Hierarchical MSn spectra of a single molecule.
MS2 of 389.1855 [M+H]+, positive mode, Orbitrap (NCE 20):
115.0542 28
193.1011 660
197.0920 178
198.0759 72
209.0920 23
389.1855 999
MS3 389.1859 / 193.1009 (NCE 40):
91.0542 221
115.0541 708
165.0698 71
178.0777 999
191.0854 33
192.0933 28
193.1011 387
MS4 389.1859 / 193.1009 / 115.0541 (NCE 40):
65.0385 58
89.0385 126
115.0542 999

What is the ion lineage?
C24H25N2O3+, minus C9H12N2O3 gives C15H13+, minus C6H6 gives C9H7+
Which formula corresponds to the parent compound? C24H24N2O3. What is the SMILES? O=C(c1coc(C2CCOCC2)n1)N1Cc2ccccc2C(c2ccccc2)C1. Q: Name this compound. 2-[2-(oxan-4-yl)-1,3-oxazole-4-carbonyl]-4-phenyl-1,2,3,4-tetrahydroisoquinoline.
